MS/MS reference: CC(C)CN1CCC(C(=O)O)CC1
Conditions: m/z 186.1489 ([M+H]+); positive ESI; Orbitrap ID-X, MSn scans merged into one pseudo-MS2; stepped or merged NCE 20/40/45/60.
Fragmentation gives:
strong (>30%): 94.0650 168.1382 186.1488
medium (5-30%): 41.0385 51.0230 55.0541 56.0494 57.0697 84.0806 93.0572 100.0756 112.0756 126.0911 130.0862
weak (<5%): 68.0494 77.0385 95.0491 168.1020
